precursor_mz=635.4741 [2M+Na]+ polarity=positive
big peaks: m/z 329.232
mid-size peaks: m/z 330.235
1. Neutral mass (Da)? 306.2420
2. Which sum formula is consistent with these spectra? C17H30N4O
3. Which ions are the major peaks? 329.232 C17H30N4NaO+
4. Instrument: Bruker timsTOF Pro 2
5. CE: stepped 20/40/60 eV
6. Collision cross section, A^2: 256.2
